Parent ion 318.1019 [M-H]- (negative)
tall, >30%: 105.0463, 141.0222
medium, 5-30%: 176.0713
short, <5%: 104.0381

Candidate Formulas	C16H18ClN3O2 (+1.3 ppm), C8H22ClN5O4S (+3.4 ppm), C14H14F5N3 (-5.1 ppm), C22H13N3 (-5.5 ppm); 55 CHNOPSFCl formulas within 10 ppm
Formula	C16H18ClN3O2
Precursor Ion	C16H17ClN3O2-
Fragments	176.0713 C10H10NO2-, 141.0222 C6H6ClN2-, 105.0463 C6H5N2-
Groups	alcohol; urea; benzene ring; pyridine; aryl chloride
Smiles	Cc1nccc(NC(=O)NC(CO)Cc2ccccc2)c1Cl
Instrument	Bruker timsTOF Pro 2
Collision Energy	20/40/60 eV combined
Ccs	187.4
